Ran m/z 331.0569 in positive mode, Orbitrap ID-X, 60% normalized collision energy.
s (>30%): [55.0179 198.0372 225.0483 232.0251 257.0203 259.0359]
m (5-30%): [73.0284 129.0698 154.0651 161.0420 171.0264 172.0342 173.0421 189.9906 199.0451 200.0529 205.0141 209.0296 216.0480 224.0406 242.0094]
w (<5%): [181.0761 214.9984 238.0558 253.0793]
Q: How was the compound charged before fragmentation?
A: [M+H]+
Q: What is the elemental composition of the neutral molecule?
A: C16H14N2O2S2
Q: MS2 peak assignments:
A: 259.0359 C13H11N2S2+, 257.0203 C13H9N2S2+, 242.0094 C13H8NS2+, 225.0483 C13H9N2S+, 224.0406 C13H8N2S+, 209.0296 C13H7NS+, 73.0284 C3H5O2+, 55.0179 C3H3O+
Q: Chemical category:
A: Organoheterocyclic compounds / Thienopyrimidines
Q: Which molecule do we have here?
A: TTP 22
Q: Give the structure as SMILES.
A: Cc1ccc(-c2csc3ncnc(SCCC(=O)O)c23)cc1
